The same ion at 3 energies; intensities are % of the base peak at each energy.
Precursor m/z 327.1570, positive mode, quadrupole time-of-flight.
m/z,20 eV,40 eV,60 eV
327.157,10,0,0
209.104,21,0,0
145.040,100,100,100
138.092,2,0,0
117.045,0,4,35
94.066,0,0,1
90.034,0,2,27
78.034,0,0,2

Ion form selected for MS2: [M+H]+. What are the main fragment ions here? 209.104 C9H13N4O2+, 145.040 C8H5N2O+, 117.045 C7H5N2+. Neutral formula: C16H18N6O2. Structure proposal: COC1CN(C(=O)c2cnn3ccccc23)CC1c1cn(C)nn1.
